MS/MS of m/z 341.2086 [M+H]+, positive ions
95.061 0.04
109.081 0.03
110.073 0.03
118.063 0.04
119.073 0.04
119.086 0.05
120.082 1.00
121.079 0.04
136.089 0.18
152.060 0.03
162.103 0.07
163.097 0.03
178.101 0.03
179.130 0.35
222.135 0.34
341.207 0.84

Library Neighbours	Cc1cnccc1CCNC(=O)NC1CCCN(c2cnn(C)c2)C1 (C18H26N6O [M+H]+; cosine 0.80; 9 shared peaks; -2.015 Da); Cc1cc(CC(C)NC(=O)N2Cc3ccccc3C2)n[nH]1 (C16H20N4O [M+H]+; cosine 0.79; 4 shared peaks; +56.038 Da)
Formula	C18H24N6O
Groups	urea; pyridine; piperazine; pyrimidine
Smiles	Cc1nccc(N2CCN(C(=O)NCCc3ccncc3C)CC2)n1
Instrument	Bruker timsTOF Pro 2
Collision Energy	20/40/60 eV combined
Ccs	172.5
